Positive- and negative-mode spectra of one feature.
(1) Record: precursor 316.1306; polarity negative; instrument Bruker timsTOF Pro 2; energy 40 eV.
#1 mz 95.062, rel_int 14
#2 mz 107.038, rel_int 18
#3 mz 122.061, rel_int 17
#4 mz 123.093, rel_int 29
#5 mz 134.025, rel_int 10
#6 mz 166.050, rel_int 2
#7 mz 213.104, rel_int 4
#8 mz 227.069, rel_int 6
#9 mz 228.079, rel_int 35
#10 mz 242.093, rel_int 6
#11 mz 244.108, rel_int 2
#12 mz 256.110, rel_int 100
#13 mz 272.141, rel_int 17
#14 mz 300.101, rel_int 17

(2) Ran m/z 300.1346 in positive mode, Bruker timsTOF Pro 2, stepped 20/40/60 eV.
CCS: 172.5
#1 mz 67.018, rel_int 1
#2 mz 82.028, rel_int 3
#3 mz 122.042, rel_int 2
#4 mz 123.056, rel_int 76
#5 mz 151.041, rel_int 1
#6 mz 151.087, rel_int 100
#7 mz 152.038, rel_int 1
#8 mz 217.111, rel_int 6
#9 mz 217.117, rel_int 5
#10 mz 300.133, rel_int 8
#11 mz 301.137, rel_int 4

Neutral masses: 317.1379 from 316.1306 as [M-H]-, 317.1379 from 300.1346 as [M+H-H2O]+.
Question: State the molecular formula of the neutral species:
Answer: C16H19N3O4
Question: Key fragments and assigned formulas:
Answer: from the [M-H]- precursor, 300.101 C15H14N3O4-, 256.110 C14H14N3O2-, 228.079 C12H10N3O2-, 123.093 C7H11N2-, 107.038 C6H5NO-
Question: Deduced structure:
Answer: CCn1nc(C)c(C(=O)Nc2ccc(C(=O)O)c(OC)c2)c1C
